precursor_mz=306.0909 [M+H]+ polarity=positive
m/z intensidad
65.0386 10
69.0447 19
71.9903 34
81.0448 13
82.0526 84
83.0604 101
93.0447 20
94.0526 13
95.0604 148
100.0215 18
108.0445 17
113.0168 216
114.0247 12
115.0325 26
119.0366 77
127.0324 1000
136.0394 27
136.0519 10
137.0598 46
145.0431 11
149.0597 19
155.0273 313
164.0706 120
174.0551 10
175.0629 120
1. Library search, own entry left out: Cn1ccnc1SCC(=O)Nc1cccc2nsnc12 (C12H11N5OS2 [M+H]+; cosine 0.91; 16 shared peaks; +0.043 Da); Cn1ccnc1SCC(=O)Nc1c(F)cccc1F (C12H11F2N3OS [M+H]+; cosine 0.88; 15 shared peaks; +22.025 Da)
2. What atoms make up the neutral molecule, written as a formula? C14H15N3O3S
3. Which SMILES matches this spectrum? Cn1ccnc1SCC(=O)Nc1ccc2c(c1)OCCO2
4. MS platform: Orbitrap ID-X
5. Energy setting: 60% (normalized)
